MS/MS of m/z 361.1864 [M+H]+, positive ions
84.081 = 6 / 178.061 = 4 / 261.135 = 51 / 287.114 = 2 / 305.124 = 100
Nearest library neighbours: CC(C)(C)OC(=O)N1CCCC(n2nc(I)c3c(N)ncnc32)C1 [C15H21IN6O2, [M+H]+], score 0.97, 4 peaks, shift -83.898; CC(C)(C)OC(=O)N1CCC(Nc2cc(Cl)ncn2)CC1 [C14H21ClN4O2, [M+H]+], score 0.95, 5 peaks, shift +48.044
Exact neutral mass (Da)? 360.1798
Formula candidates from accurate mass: C18H24N4O4 (-1.8 ppm), C13H24F4N4O3 (+1.9 ppm), C17H28O8 (+2.0 ppm), C15H30F2O5S (+2.6 ppm), C9H23F3N10S (+3.1 ppm); 30 CHNOPSFCl formulas within 5 ppm
Q: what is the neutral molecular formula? C18H24N4O4
Can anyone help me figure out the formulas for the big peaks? 305.124 C14H17N4O4+, 261.135 C13H17N4O2+, 178.061 C8H8N3O2+, 84.081 C5H10N+
Any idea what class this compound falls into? Piperidinecarboxylic acids and derivatives
functional_groups: carbamate, pyridine, piperidine
Suggested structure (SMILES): CC(C)(C)OC(=O)N1CCC(OCc2nc(-c3ccncc3)no2)CC1
Compound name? 1-Piperidinecarboxylic acid, 4-[3-(4-pyridinyl)-1,2,4-oxadiazol-5-yl]methoxy]-, 1,1-dimethylethyl ester
Instrument: Orbitrap ID-X
Energy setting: NCE 15
